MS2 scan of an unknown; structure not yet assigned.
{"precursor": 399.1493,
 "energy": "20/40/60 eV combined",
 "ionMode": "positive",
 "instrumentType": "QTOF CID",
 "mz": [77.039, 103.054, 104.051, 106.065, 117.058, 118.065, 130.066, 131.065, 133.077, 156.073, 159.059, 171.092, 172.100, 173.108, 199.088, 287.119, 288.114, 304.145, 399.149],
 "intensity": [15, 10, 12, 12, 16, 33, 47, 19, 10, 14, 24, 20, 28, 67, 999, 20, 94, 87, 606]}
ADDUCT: [M+H]+
FORMULA: C20H22N4O3S
NAME: 3,5-dimethyl-N-[4-methyl-3-(methylsulfamoyl)phenyl]-1-phenyl-1H-pyrazole-4-carboxamide
SMILES: O=C(Nc1ccc(C)c(S(=O)(=O)NC)c1)c1c(C)nn(-c2ccccc2)c1C
